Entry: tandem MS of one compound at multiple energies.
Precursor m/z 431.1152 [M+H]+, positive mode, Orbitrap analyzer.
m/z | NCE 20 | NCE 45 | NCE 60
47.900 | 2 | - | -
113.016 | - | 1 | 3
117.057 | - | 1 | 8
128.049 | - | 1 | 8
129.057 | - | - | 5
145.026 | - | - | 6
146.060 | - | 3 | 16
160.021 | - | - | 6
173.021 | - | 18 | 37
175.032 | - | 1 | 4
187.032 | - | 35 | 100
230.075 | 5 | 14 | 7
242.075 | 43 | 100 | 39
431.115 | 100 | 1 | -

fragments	242.075 C13H12N3S+, 230.075 C12H12N3S+, 173.021 C8H4F3O+
formula	C21H17F3N4OS
smiles	CCc1nn2c(CNC(=O)c3ccc(C(F)(F)F)cc3)c(-c3ccccc3)nc2s1
name	N-({2-ETHYL-6-PHENYLIMIDAZO[2,1-B][1,3,4]THIADIAZOL-5-YL}METHYL)-4-(TRIFLUOROMETHYL)BENZAMIDE
